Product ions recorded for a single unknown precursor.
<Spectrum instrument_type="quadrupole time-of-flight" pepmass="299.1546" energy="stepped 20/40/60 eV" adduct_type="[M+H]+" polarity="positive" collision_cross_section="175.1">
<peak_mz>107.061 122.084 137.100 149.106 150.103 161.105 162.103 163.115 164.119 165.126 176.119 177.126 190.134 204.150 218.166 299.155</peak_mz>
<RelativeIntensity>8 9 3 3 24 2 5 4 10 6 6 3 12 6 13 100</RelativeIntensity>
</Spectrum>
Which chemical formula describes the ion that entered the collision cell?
C13H23N4O2S+
Give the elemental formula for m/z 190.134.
C11H16N3+
What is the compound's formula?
C13H22N4O2S
Detected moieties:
aniline nitrogen, sulfonamide, piperidine, pyrimidine
Suggested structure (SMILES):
CCc1cc(N2CCC(CS(N)(=O)=O)CC2)nc(C)n1
